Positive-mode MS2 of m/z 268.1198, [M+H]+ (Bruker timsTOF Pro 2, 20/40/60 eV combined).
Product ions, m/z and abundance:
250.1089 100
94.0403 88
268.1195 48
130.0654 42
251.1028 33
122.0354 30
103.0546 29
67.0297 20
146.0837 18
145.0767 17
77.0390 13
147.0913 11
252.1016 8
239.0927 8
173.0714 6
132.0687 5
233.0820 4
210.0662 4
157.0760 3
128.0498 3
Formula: C14H13N5O
SMILES: c1cnc(N)c(C(=O)Nc2ccc3[nH]c(C)cc3c2)n1
